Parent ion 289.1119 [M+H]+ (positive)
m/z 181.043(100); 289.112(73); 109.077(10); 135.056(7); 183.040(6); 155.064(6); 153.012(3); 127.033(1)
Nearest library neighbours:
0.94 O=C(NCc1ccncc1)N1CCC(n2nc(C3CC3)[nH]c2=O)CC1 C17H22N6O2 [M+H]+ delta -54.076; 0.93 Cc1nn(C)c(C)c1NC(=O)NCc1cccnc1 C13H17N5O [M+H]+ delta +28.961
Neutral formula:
C14H16N4OS
Which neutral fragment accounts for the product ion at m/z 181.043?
C6H8N2
Resolved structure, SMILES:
c1(SCC)ccc(NC(=O)NCc2ccncc2)cn1
Instrument:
Bruker timsTOF Pro 2
CE:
20 eV
Collision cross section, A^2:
174.1
